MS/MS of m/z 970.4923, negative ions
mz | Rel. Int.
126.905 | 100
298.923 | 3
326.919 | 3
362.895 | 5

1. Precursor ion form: [M-H]-
2. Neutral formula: C20H4Cl4I4O5
3. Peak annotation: 126.905 I-
4. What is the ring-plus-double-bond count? 15
5. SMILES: O=C1OC2(c3cc(I)c(O)c(I)c3Oc3c2cc(I)c(O)c3I)c2c(Cl)c(Cl)c(Cl)c(Cl)c21
6. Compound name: Rose Bengal lactone
7. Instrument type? Orbitrap ID-X
8. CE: 60% (normalized)
